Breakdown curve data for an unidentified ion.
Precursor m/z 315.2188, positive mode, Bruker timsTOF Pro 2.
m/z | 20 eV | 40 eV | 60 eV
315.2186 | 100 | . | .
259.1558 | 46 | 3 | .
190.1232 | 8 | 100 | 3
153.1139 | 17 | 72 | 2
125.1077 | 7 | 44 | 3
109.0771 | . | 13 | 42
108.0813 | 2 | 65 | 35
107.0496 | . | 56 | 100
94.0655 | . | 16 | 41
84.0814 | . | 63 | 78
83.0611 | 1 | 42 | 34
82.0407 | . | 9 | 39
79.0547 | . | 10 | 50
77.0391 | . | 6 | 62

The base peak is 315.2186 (C18H27N4O+) when the collision energy is low and 107.0496 (C7H7O+) when it is high.
ADDUCT: [M+H]+
FRAGMENTS: 259.1558 C14H19N4O+; 190.1232 C12H16NO+; 153.1139 C7H13N4+; 109.0771 C6H9N2+; 108.0813 C7H10N+; 107.0496 C7H7O+; 94.0655 C6H8N+; 84.0814 C5H10N+
FORMULA: C18H26N4O
SMILES: CC1(C)CN(Cc2cn(C(C)(C)C)nn2)Cc2ccccc2O1
NAME: 4-[(1-tert-butyl-1H-1,2,3-triazol-4-yl)methyl]-2,2-dimethyl-2,3,4,5-tetrahydro-1,4-benzoxazepine
